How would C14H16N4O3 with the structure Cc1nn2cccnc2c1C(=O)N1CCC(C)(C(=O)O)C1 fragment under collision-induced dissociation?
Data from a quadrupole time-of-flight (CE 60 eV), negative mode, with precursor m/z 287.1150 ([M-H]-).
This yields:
           m/e norm. int. [%]     annotation
============================================
      104.0495            100         C7H6N-
      116.0284             15
      117.0329             10
      132.0573             19        C7H6N3-
      160.0412             14
Ion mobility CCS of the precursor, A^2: 182.3
